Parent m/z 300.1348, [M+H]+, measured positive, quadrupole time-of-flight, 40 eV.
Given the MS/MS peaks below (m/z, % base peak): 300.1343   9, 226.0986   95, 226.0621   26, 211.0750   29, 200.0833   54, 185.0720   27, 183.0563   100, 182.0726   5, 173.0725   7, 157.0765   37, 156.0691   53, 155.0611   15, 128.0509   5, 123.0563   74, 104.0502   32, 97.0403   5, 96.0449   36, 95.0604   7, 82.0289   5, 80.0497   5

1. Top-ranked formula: C16H17N3O3
2. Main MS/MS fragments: 226.0986 C13H12N3O+; 200.0833 C11H10N3O+; 183.0563 C11H7N2O+; 157.0765 C10H9N2+; 156.0691 C10H8N2+
3. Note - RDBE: 10
4. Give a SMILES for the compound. CC(NC(=O)c1cnc(-c2ccccc2)nc1)C(C)C(=O)O
